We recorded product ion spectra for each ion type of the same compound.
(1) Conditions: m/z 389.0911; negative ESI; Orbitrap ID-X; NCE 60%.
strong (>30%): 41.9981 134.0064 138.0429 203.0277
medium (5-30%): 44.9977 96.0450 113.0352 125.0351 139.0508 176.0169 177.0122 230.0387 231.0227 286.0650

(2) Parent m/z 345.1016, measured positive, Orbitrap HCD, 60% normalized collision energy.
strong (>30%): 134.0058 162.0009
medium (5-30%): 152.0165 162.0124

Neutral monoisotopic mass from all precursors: 344.0929 from 389.0911 as [M+HCOO]-, 344.0943 from 345.1016 as [M+H]+.
Formula: C16H16N4O3S
Fragments: from the [M+HCOO]- precursor, 203.0277 C10H7N2OS-; 177.0122 C8H5N2OS-; 138.0429 C6H6N2O2-; 134.0064 C7H4NS-; 41.9981 CNO-
Smiles: CN1C(=O)NC2(CCN(C(=O)c3ccc4ncsc4c3)CC2)C1=O
